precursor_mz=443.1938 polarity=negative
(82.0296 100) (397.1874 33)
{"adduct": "[M+HCOO]-", "formula": "C21H26N4O4", "precursor_ion": "C22H27N4O6-", "neutral_losses": "CH2O2 (formic acid from the adduct) to 397.1874", "smiles": "Cc1cc(C(=O)NC2CCN(C(=O)CC(C)NC(=O)c3ccccc3)CC2)no1", "instrument": "Bruker timsTOF Pro 2", "collision_energy": "20 eV", "ccs": "203.2"}
